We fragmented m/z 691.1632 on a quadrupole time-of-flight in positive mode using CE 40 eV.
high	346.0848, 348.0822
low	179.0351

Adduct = [2M+H]+
Neutral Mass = 345.0768
Formula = C18H16ClNO4
Precursor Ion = C36H33Cl2N2O8+
Fragments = 346.0848 C18H17ClNO4+
Smiles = O=C(O)COc1cccc(C(=O)N2CCc3c(Cl)cccc3C2)c1
